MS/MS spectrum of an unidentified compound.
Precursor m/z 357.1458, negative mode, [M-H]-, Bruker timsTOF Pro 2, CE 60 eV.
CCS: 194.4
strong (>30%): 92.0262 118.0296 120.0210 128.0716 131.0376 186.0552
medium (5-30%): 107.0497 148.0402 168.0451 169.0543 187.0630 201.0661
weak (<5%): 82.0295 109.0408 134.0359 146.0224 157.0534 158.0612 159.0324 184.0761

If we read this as [M-H]-, the neutral should be 357.1458 + 1.0073 = 358.1531 Da.
Of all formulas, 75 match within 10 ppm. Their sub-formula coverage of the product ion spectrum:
C19H22N2O5 +0.6 ppm, 100%
C12H22N8O3S -1.3 ppm, 100%
C20H18N6O -3.2 ppm, 100%
C13H23N6O4P +3.5 ppm, 100%
C12H19FN8O4 +4.9 ppm, 96%
Explained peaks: C19H22N2O5 ties C20H18N6O. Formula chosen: C19H22N2O5 (+0.6 ppm, RDBE 10).
Interpretation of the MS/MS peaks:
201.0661 C11H9N2O2-, loss of C8H12O3
186.0552 C11H8NO2-, loss of C8H13NO3
169.0543 C11H7NO-, loss of C8H14NO4
168.0451 C11H6NO-, loss of C8H15NO4
131.0376 C8H5NO-, loss of C11H16NO4
128.0716 C6H10NO2-, loss of C13H11NO3
120.0210 C7H4O2-, loss of C12H17N2O3
118.0296 C7H4NO-, loss of C12H17NO4
92.0262 C6H4O-, loss of C13H17N2O4
Substructures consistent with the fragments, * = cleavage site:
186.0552 *Cc1ncc(-c2ccc(OC)cc2)o1
169.0543 *CCc1ncc(-c2ccc(*)cc2)o1
168.0451 *CCc1ncc(-c2ccc(*)cc2)o1
128.0716 *N1CCC(C)(C(=O)O)C1
These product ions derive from COc1ccc(-c2cnc(CCC(=O)N3CCC(C)(C(=O)O)C3)o2)cc1, molecular formula C19H22N2O5.
FYI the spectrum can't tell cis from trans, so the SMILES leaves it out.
